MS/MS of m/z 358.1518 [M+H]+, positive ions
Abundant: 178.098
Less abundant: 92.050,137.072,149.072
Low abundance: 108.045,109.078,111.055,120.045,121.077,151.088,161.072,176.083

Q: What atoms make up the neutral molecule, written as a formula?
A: C17H19N5O4
Q: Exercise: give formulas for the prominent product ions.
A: 178.098 C9H12N3O+; 151.088 C8H11N2O+; 149.072 C8H9N2O+; 137.072 C7H9N2O+
Q: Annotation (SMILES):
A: CN(C(=O)CN1CCc2c(ncn(C)c2=O)C1)c1ccc([N+](=O)[O-])cc1
Q: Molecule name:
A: N-methyl-2-{3-methyl-4-oxo-3H,4H,5H,6H,7H,8H-pyrido[3,4-d]pyrimidin-7-yl}-N-(4-nitrophenyl)acetamide
Q: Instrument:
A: Bruker timsTOF Pro 2
Q: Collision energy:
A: 40 eV
Q: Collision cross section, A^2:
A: 189.4
